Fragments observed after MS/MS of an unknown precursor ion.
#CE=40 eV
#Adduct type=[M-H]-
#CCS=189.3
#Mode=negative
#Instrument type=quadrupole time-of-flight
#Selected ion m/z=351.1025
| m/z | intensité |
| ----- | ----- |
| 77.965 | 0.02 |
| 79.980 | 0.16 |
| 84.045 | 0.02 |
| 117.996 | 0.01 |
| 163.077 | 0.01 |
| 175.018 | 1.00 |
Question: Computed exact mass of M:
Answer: 352.1093
Question: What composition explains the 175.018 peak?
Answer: C5H7N2O3S-
Question: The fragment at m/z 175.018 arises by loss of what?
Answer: C11H12O2
Question: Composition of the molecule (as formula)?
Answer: C16H20N2O5S
Question: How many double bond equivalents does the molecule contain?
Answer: 8
Question: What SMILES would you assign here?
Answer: Cc1ccc(CC(CNS(=O)(=O)c2c(C)noc2C)C(=O)O)cc1
